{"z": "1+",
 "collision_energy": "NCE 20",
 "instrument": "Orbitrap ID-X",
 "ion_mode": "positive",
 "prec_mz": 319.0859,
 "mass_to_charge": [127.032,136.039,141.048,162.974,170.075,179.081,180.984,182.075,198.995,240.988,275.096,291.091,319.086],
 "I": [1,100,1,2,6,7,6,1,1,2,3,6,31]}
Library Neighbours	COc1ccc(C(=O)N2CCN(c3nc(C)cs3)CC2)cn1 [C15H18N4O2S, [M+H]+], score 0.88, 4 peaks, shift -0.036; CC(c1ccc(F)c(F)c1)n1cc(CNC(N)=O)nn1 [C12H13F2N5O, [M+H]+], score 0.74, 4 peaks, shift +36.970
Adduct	[M+H]+
Formula	C14H14N4O3S
Fragments	291.091 C13H15N4O2S+, 275.096 C13H15N4OS+, 179.081 C9H11N2O2+, 136.039 C7H6NO2+
Smiles	COc1ncccc1C(=O)N1CCN(c2nccs2)C(=O)C1
